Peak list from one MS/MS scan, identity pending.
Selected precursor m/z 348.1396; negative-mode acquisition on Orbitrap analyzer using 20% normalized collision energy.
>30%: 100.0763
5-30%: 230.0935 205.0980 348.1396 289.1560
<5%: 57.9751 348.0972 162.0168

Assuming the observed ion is [M-H]-, M is 348.1396 + 1.0073 = 349.1469 Da.
Candidates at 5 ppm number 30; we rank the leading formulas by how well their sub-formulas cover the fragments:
C10H23N9OS2 +0.5 ppm, 98%
C17H23N3O3S +2.5 ppm, 97%
C12H24ClN7OS +4.9 ppm, 97%
C17H23N3O3S and C10H23N9OS2 tie on the fragments. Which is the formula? C17H23N3O3S (+2.5 ppm, RDBE 8).
Subformula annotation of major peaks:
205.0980 C11H13N2O2-, loss of C6H9NOS
100.0763 C5H10NO-, loss of C12H12N2O2S
Substructure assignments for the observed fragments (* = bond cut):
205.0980 *Nc1ccc(C(=O)N2CCOCC2)cc1
100.0763 *NC(=O)C(C)(C)C
The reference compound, CC(C)(C)C(=O)NC(=S)Nc1ccc(C(=O)N2CCOCC2)cc1, has the formula C17H23N3O3S.
